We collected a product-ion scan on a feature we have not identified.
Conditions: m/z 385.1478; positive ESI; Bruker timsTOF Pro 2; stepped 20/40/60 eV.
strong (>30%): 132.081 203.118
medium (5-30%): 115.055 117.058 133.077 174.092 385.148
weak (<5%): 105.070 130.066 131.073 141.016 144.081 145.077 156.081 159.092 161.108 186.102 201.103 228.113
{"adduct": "[M+H]+", "formula": "C20H18F2N4O2", "smiles": "N1(Cc2noc(-c3ccc(F)cc3F)n2)CCc2c(cccc2NC(C)=O)C1"}
